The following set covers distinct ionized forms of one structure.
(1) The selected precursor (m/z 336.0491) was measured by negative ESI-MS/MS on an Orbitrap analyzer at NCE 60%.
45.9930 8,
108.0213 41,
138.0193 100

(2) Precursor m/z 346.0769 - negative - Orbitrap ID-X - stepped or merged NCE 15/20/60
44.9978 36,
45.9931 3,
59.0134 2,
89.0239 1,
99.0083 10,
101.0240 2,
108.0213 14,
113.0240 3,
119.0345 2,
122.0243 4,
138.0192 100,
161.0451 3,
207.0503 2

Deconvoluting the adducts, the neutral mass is 301.0797 from 336.0491 as [M+Cl]-, 301.0787 from 346.0769 as [M+HCOO]-.
FORMULA: C12H15NO8
FRAGMENTS: from the [M+Cl]- precursor, 138.0193 C6H4NO3-; 45.9930 NO2-
CLASS: Carbohydrates and carbohydrate conjugates
SMILES: O=[N+]([O-])c1ccccc1OC1OC(CO)C(O)C(O)C1O
